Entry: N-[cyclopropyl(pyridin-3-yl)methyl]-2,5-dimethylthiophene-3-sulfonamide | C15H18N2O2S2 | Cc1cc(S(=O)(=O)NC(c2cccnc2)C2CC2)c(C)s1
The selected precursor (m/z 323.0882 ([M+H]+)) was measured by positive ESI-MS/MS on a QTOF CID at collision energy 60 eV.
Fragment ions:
132.082:100 130.066:98 117.058:96 133.078:77 132.069:70 107.062:64 80.050:43 131.064:42 93.058:36 119.062:35 106.066:31 147.093:23 115.055:17 79.043:13 77.039:10 103.055:10
Collision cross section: 175.5
